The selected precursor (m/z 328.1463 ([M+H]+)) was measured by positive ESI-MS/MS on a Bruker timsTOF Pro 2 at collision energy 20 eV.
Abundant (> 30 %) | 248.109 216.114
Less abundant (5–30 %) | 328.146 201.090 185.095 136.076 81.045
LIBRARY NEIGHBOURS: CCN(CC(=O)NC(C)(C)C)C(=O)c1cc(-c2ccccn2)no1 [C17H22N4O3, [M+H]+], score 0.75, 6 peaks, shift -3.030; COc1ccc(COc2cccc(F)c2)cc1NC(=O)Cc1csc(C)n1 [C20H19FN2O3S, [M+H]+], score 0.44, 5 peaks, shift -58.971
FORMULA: C18H18FN3O2
GROUPS: methoxy, aniline nitrogen, benzene ring, imidazole, aryl fluoride
NAME: 5-[(3-fluorophenoxy)methyl]-N-[(1H-imidazol-2-yl)methyl]-2-methoxyaniline
SMILES: COc1ccc(COc2cccc(F)c2)cc1NCc1ncc[nH]1
